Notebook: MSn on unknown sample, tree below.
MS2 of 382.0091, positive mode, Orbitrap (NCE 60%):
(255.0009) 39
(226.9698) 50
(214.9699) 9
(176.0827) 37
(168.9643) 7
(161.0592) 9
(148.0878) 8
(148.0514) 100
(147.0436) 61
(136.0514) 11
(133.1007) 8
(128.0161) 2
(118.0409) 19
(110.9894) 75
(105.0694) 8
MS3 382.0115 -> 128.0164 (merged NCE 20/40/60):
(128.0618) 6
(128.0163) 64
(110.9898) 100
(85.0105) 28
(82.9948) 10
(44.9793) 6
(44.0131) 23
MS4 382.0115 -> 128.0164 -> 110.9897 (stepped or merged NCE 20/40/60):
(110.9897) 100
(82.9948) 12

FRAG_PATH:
C16H17BrNO3S+ -(C11H11BrO2)-> C5H6NOS+ -(H3N)-> C5H3OS+
Adduct	[M+H]+
Formula	C16H16BrNO3S
Smiles	CC(NC(=O)c1cccs1)c1cc2c(cc1Br)OCCCO2
